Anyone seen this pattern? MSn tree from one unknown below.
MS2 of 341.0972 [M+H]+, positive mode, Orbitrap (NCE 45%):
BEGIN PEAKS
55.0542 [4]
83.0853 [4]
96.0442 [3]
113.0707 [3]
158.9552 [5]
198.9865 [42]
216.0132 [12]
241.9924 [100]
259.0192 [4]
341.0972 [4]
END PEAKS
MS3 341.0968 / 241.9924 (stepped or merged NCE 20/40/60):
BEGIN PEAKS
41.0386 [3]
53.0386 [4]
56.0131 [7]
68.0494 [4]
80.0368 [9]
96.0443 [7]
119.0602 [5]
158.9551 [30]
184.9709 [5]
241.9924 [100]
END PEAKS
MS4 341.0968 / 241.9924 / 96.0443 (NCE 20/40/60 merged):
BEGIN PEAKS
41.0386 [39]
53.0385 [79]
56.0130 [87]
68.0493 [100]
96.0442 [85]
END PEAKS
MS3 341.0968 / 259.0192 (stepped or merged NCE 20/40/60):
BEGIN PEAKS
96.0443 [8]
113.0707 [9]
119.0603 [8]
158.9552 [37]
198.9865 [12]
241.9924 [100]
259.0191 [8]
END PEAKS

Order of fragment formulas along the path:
C14H22BrN4O+, minus C6H13N gives C8H9BrN3O+, minus C3H3BrN2 gives C5H6NO+
C14H22BrN4O+, minus C6H10 gives C8H12BrN4O+
Suggest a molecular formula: C14H21BrN4O. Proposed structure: O=C(NC1CCCCC1)N1CC(Cn2cc(Br)cn2)C1.
